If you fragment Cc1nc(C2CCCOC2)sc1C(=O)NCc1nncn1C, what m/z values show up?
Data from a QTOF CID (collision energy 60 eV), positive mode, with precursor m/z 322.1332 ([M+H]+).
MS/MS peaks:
**Intense (over 30%)** 70.9958 124.0223 126.0011 138.0377 152.0172 152.0533
**Moderate (5 to 30%)** 77.0393 85.0111 97.0109 98.0063 111.0267 112.0217 120.0809 126.0371 150.0376 182.0640
